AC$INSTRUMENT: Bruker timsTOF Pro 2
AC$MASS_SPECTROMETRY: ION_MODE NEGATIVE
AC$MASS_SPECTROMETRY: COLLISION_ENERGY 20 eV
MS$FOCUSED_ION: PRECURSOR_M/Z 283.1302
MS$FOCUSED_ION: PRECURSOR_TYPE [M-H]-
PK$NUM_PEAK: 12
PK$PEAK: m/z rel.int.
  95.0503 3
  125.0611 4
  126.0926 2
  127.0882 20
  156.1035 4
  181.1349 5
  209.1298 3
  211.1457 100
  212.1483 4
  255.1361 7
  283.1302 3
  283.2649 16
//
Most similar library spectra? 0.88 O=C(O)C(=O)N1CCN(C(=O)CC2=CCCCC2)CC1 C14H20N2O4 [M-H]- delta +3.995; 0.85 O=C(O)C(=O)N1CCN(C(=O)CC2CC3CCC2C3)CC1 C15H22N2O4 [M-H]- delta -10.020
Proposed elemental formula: C13H20N2O5
Note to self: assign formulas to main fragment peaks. 255.1361 C12H19N2O4-, 211.1457 C11H19N2O2-, 181.1349 C10H17N2O-, 156.1035 C8H14NO2-, 127.0882 C6H11N2O-, 125.0611 C7H9O2-, 95.0503 C6H7O-
Unsaturation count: 5
Compound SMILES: C(=O)(CCC1CCCO1)N1CCN(C(=O)C(=O)O)CC1
